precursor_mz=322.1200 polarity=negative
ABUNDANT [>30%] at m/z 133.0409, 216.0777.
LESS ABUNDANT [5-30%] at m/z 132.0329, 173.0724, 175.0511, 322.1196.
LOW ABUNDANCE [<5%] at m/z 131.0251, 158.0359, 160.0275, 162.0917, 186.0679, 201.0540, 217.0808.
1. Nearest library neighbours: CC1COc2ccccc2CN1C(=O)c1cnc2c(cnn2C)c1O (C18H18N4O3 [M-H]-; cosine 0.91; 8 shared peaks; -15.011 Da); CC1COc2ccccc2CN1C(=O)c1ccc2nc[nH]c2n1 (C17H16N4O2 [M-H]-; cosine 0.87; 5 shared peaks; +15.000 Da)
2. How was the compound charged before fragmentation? [M-H]-
3. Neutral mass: 323.1270
4. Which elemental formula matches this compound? C18H17N3O3
5. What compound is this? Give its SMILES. CC1COc2ccccc2CN1C(=O)c1ccc2[nH]c(=O)[nH]c2c1
6. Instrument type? Bruker timsTOF Pro 2
7. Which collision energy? 40 eV
8. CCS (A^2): 181.0
